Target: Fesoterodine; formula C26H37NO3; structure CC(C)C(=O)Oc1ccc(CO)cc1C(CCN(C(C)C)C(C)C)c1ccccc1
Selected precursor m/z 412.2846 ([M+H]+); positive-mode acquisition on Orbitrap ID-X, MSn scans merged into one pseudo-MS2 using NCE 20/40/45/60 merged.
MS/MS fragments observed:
dominant (> 30 %): [65.038, 91.054, 152.062, 165.070, 167.085, 195.080, 222.127, 223.112]
